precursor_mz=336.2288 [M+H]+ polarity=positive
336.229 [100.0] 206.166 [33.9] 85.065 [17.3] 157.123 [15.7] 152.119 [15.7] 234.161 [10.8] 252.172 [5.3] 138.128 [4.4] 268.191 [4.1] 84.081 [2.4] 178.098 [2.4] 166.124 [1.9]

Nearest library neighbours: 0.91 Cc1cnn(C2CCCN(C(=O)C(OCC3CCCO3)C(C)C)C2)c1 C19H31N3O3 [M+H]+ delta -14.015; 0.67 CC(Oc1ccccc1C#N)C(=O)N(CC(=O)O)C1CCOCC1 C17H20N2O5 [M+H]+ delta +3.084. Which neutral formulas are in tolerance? C18H29N3O3 (+1.9 ppm), C18H29F4N (-6.2 ppm), C15H33N3O3S (-8.2 ppm), C13H27F2N7O (-8.9 ppm); 16 CHNOPSFCl formulas within 10 ppm. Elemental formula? C18H29N3O3. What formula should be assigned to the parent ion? C18H30N3O3+. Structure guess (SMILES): C1CC(n2cccn2)CN(C(=O)C(OCC2CCCO2)C(C)C)C1. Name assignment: 3-methyl-2-[(oxolan-2-yl)methoxy]-1-[3-(1H-pyrazol-1-yl)piperidin-1-yl]butan-1-one. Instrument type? Bruker timsTOF Pro 2. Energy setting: 20 eV. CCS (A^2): 176.2.
